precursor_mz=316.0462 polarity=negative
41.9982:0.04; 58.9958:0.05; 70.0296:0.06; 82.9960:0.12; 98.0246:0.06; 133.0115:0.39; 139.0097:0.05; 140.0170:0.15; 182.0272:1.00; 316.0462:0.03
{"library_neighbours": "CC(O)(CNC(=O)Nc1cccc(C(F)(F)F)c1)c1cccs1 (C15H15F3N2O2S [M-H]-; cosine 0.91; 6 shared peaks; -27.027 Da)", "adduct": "[M-H]-", "formula": "C16H15NO2S2", "fragments": "182.0272 C8H8NO2S-, 140.0170 C6H6NOS-, 139.0097 C6H5NOS-, 133.0115 C8H5S-, 98.0246 C4H4NO2-, 82.9960 C4H3S-, 70.0296 C3H4NO-, 41.9982 CNO-", "rdbe": "10", "smiles": "N(CC(C)(O)c1cc2ccccc2s1)C(=O)c1ccsc1", "instrument": "Orbitrap ID-X", "collision_energy": "stepped or merged NCE 15/20/60"}
